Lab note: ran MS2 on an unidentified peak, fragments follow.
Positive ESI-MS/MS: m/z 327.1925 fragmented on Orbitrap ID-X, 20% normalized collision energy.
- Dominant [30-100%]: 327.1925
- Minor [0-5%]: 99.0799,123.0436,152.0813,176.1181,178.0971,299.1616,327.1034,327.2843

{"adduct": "[M+H]+", "formula": "C17H22N6O", "smiles": "COc1cc(N2CCN(c3cc(C4CCC4)ncn3)CC2)ncn1"}
